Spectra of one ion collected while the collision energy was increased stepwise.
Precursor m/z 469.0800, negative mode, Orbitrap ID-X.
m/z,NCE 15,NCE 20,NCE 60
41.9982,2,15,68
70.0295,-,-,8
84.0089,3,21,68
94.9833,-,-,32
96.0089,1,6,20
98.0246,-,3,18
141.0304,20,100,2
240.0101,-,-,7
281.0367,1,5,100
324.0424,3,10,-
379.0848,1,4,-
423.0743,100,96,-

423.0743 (C18H14F3N4O3S-) rules the low-energy spectrum, and 281.0367 (C13H8F3N2S-) rules the high-energy one.
How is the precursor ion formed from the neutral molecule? [M+HCOO]-. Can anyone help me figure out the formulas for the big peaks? 423.0743 C18H14F3N4O3S-, 281.0367 C13H8F3N2S-, 98.0246 C4H4NO2-, 96.0089 C4H2NO2-, 84.0089 C3H2NO2-, 41.9982 CNO-. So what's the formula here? C18H15F3N4O3S. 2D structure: n1c(C)c2cc(C(=O)NCC3CNC(=O)O3)sc2n1-c1cccc(C(F)(F)F)c1.
